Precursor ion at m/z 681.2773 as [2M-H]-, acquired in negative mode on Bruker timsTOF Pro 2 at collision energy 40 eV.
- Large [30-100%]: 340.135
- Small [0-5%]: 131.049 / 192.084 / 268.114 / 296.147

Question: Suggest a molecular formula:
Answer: C20H20FNO3
Question: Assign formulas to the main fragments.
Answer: 340.135 C20H19FNO3-
Question: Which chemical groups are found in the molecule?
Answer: carboxylic acid; amide; benzene ring; pyrrolidine; aryl fluoride
Question: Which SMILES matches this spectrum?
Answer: O=C(O)c1ccc(CCC(=O)N2CCCC2c2ccc(F)cc2)cc1
